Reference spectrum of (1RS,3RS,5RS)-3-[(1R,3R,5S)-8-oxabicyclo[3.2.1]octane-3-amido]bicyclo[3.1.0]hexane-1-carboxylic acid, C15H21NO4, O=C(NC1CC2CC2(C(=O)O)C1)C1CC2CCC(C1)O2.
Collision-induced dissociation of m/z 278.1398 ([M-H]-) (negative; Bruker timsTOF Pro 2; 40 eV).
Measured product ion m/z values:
> 30 % at m/z 140.0719 [C7H10NO2-], 278.1410 [C15H20NO4-].
5–30 % at m/z 93.0703 [C7H9-], 111.0820 [C7H11O-], 123.0459 [C7H7O2-], 152.1085 [C9H14NO-], 154.0869 [C8H12NO2-].
CCS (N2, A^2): 169.6
